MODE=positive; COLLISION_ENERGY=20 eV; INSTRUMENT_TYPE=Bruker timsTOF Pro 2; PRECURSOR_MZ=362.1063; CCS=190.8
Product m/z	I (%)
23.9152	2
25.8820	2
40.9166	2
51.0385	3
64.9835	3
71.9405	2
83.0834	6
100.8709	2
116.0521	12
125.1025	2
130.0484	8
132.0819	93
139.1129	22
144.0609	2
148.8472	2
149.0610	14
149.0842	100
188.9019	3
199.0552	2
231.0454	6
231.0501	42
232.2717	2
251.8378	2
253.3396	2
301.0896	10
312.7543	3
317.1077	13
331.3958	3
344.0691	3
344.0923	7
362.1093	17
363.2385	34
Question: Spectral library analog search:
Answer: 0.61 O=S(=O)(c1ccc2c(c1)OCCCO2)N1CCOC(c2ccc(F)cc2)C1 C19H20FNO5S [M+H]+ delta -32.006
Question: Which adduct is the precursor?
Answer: [M+H]+
Question: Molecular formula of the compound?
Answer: C18H19NO5S
Question: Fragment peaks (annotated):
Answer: 344.0923 C18H18NO4S+; 317.1077 C17H19NO3S+; 301.0896 C17H17O3S+; 149.0842 C9H11NO+; 132.0819 C9H10N+
Question: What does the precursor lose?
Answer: H2O (water) to 344.0923
Question: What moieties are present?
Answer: carboxylic acid, alcohol, aniline nitrogen, sulfonamide, benzene ring
Question: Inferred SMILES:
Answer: Cc1cc(S(=O)(=O)N2CC(O)Cc3ccccc32)cc(C(=O)O)c1C
